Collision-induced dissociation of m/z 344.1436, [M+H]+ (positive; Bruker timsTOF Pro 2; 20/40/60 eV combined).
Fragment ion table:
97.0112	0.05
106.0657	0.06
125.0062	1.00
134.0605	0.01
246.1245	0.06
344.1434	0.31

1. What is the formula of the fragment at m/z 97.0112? C5H5S+
2. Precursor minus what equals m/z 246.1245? C5H6S
3. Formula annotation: C18H21N3O2S
4. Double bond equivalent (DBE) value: 10
5. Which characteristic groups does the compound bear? amide; pyridine; piperazine; thiophene
6. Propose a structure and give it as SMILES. CCc1cccnc1C(=O)N1CCN(C(=O)c2ccc(C)s2)CC1
